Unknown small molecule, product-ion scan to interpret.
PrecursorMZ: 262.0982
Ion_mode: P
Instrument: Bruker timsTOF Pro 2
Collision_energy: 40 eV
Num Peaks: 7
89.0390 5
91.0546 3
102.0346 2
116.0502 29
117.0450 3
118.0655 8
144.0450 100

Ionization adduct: [M+H]+. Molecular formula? C16H11N3O. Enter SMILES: N#Cc1ccc(NC(=O)c2c[nH]c3ccccc23)cc1.
